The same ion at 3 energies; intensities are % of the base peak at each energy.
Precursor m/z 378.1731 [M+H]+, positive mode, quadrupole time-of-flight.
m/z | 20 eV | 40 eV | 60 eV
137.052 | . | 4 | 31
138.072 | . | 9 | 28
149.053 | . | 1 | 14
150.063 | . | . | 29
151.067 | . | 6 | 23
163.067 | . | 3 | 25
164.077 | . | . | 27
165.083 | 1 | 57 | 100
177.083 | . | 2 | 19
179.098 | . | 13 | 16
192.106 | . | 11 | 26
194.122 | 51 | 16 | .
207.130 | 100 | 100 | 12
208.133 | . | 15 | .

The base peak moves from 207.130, C12H16FN2+, at the lowest energy to 165.083, C9H10FN2+, at the highest.
Which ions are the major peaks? 207.130 C12H16FN2+; 194.122 C11H15FN2+; 192.106 C11H13FN2+; 179.098 C10H12FN2+; 177.083 C10H10FN2+; 165.083 C9H10FN2+; 164.077 C9H9FN2+; 163.067 C9H8FN2+. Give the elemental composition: C21H20FN5O. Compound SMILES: CCCN1CCN(Cc2nnc(-c3ccc(C#N)cc3)o2)c2cc(F)ccc21.
